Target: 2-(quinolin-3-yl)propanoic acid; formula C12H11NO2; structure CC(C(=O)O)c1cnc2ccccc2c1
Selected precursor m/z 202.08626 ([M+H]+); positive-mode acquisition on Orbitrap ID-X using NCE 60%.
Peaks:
intense (> 30 %) | 156.08034
moderate (5–30 %) | 129.05692; 170.05973; 157.08820
faint (≤ 5 %) | 143.07259; 187.06254
